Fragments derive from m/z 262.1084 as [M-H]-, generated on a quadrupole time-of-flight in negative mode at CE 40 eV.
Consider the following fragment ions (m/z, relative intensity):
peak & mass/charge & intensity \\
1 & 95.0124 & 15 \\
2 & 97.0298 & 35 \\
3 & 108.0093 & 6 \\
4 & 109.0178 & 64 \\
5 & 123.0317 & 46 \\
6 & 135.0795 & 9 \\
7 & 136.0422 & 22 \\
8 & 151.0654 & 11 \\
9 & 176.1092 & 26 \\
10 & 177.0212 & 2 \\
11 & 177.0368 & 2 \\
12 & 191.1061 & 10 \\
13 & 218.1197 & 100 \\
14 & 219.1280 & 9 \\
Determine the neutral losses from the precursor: CO2 (carbon dioxide) to 218.1197. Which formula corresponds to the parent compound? C14H17NO4. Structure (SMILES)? O=C(O)c1ccc(C(=O)N2CCCC3CCCC32)o1.
